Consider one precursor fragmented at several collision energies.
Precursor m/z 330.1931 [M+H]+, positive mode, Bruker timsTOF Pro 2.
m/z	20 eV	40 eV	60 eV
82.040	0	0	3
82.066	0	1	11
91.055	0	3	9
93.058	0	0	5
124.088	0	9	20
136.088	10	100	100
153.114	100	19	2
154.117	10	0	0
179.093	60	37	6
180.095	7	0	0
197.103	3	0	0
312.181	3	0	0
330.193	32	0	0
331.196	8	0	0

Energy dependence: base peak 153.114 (C7H13N4+) at low CE -> 136.088 (C7H10N3+) at high CE.
Q: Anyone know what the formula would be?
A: C17H23N5O2
Q: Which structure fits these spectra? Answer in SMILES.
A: O=C(NCc1nnc2n1CCCC2)NC(CO)Cc1ccccc1
